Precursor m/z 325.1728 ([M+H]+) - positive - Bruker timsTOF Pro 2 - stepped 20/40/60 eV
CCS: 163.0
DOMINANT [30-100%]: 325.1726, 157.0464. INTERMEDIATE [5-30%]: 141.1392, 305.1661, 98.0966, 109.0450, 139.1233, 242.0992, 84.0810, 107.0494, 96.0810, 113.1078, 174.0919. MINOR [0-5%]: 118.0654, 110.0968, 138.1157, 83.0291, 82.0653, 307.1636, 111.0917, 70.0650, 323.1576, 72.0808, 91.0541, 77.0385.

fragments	305.1661 C17H22FN2O2+; 157.0464 C8H7F2O+; 141.1392 C8H17N2+
formula	C17H22F2N2O2
name	2-[3-(difluoromethoxy)phenyl]-1-{octahydro-1H-pyrrolo[1,2-a][1,4]diazepin-2-yl}ethan-1-one
smiles	O=C(Cc1cccc(OC(F)F)c1)N1CCCN2CCCC2C1
